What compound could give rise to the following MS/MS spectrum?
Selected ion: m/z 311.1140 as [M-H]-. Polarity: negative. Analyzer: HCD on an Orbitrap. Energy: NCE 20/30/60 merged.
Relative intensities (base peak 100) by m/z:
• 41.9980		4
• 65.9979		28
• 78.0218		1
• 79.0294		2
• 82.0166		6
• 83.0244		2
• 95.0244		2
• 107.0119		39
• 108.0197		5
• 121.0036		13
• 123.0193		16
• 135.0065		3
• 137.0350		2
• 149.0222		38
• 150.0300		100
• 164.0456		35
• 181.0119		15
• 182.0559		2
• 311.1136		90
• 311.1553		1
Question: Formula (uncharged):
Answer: C16H16N4O3
Question: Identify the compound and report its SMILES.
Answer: c1nc2onc(C)c2c(=O)n1CC(=O)Nc1ccc(CC)cc1
Question: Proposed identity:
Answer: N-(4-ETHYLPHENYL)-2-{3-METHYL-4-OXO-4H,5H-[1,2]OXAZOLO[5,4-D]PYRIMIDIN-5-YL}ACETAMIDE
